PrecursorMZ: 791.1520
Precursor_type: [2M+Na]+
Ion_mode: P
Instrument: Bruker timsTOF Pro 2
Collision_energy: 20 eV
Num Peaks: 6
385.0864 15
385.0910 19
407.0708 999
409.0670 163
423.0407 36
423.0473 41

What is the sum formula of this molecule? C16H20N2O5S2.
